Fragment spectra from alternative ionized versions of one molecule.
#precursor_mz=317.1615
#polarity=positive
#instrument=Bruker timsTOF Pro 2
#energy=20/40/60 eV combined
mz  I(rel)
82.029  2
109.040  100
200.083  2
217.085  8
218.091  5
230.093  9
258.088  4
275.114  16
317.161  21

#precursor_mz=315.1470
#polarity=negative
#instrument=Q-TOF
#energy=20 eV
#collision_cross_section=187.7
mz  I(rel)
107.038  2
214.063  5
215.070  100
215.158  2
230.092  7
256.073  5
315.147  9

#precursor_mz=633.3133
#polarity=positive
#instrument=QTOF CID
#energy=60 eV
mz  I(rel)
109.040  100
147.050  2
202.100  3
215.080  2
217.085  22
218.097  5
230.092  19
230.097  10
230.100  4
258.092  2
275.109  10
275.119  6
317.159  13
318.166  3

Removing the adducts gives 316.1542 from 317.1615 as [M+H]+; 316.1543 from 315.1470 as [M-H]-; 316.1530 from 633.3133 as [2M+H]+.
FORMULA	C16H20N4O3
FRAGMENTS	from the [M+H]+ precursor, 275.114 C13H15N4O3+, 258.088 C13H12N3O3+, 230.093 C12H12N3O2+, 218.091 C11H12N3O2+, 109.040 C5H5N2O+
SMILES	CC(C)NC(=O)COc1ccc(NC(=O)c2cnn(C)c2)cc1
